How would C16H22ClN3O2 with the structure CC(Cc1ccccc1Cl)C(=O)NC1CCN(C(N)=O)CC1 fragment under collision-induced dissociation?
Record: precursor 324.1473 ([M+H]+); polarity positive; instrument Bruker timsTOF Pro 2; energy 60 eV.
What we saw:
125.016 100 C7H6Cl+
84.081 21 C5H10N+
127.086 15 C6H11N2O+
89.039 5 C7H5+
99.055 2 C4H7N2O+
Collision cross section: 169.4
